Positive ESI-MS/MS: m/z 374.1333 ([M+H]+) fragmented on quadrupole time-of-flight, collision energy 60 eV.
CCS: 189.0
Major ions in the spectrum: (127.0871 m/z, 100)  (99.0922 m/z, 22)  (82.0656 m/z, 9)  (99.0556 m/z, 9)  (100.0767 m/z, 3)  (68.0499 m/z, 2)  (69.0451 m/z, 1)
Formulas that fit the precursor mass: C16H18F3N3O4 (+2.9 ppm), C10H21ClFN7O5 (-4.4 ppm), C17H25FNO3PS (-4.4 ppm), C13H18F2N7O2P (+8.7 ppm); 99 CHNOPSFCl formulas within 10 ppm
Formula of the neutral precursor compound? C16H18F3N3O4
Can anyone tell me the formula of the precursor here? C16H19F3N3O4+
What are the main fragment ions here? 127.0871 C6H11N2O+; 99.0922 C5H11N2+; 99.0556 C4H7N2O+; 82.0656 C5H8N+
Tentative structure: CCN1CCN(CC(=O)Nc2cccc(OCC(F)(F)F)c2)C(=O)C1=O
